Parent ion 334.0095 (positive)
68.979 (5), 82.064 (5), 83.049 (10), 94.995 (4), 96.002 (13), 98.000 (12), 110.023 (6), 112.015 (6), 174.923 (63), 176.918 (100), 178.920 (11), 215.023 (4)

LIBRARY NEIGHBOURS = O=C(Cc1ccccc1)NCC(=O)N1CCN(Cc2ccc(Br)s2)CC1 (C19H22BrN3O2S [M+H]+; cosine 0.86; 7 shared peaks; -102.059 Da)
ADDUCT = [M+H]+
FORMULA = C12H16BrNO3S
SMILES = CC(NC(=O)CCc1cc(Br)cs1)C(C)C(=O)O
INSTRUMENT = Bruker timsTOF Pro 2
COLLISION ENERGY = 60 eV
CCS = 161.7
